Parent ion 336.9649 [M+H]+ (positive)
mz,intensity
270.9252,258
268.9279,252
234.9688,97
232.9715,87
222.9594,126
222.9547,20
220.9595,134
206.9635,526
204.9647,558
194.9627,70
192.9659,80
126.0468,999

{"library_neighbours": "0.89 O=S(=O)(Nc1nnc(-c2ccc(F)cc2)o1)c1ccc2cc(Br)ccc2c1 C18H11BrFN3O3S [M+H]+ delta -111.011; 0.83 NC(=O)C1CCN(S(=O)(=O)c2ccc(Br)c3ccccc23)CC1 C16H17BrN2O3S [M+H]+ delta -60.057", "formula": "C13H9BrN2O2S", "name": "1-[(4-bromonaphthalen-1-yl)sulfonyl]-1H-pyrazole", "smiles": "O=S(=O)(c1ccc(Br)c2ccccc12)n1cccn1", "instrument": "Bruker timsTOF Pro 2", "collision_energy": "stepped 20/40/60 eV", "ccs": "159.8"}
